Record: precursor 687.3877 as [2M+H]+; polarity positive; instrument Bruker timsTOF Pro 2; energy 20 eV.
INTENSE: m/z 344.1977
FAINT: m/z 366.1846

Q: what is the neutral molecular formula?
C19H25N3O3
What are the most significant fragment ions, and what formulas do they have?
344.1977 C19H26N3O3+
